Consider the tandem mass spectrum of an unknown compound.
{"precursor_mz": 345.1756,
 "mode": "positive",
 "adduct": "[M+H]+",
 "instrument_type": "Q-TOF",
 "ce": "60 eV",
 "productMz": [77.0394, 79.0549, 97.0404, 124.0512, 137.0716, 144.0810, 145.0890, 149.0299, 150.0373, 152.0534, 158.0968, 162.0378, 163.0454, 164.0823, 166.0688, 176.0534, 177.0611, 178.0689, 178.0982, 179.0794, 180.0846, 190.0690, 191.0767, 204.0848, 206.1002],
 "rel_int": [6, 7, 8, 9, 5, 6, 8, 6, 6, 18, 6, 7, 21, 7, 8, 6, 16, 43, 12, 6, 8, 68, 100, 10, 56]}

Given [M+H]+, one obtains M = 345.1756 - 1.0073 = 344.1683 Da.
Even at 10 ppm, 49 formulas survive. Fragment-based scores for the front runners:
C15H25FN4O2S +0.3 ppm, 94%
C16H29N2O2PS -1.2 ppm, 90%
C18H24N4OS +3.6 ppm, 94%
C10H20N10O4 +4.1 ppm, 94%
While C18H24N4OS and C10H20N10O4 explain an equal share of the peaks, the assignment goes to C18H24N4OS (+3.6 ppm, RDBE 9).
Fragment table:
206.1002 C12H16NS+, loss of C6H9N3O
204.0848 C12H14NS+, loss of C6H11N3O
191.0767 C11H13NS+, loss of C7H12N3O
190.0690 C11H12NS+, loss of C7H13N3O
178.0982 C9H12N3O+, loss of C9H13NS
178.0689 C10H12NS+, loss of C8H13N3O
177.0611 C10H11NS+, loss of C8H14N3O
163.0454 C9H9NS+, loss of C9H16N3O
152.0534 C8H10NS+, loss of C10H15N3O
Interpreted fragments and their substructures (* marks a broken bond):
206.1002 *CCCC(C*)c1nc2c(s1)CCCC2
204.0848 *CCCC(C*)c1nc2c(s1)CCCC2
152.0534 *C(*)c1nc2c(s1)CCCC2
Correct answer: CCOc1nccnc1N1CCCC(c2nc3c(s2)CCCC3)C1 with formula C18H24N4OS
